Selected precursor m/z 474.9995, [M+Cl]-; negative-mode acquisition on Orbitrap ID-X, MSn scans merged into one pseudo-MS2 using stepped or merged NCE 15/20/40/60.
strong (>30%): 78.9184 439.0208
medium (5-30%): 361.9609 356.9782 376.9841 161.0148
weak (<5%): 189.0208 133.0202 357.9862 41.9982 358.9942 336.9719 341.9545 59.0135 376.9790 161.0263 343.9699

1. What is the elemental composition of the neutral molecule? C17H15BrF2N4O3
2. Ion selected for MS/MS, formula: C17H15BrClF2N4O3-
3. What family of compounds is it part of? Benzenoids > Benzene and substituted derivatives > Benzoic acids and derivatives
4. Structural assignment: Cn1cnc2c(F)c(Nc3ccc(Br)cc3F)c(C(=O)NOCCO)cc21
5. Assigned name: Binimetinib
